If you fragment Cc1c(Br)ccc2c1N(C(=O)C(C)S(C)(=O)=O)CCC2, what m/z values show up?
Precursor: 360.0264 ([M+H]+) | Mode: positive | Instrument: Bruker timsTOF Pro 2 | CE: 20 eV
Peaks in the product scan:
Peak	mz	I	annotation
1	135.0115	0.38	C4H7O3S+
2	197.9924	0.04	C8H9BrN+
3	224.0074	0.03	C10H11BrN+
4	225.0157	0.11
5	226.0235	0.92	C10H13BrN+
6	252.0032	0.05	C11H11BrNO+
7	252.0388	0.06	C12H15BrN+
8	266.0194	0.03
9	281.0419	0.65	C13H16BrNO+
10	281.1096	0.06	C14H19NO3S+
11	360.0267	1.00	C14H19BrNO3S+
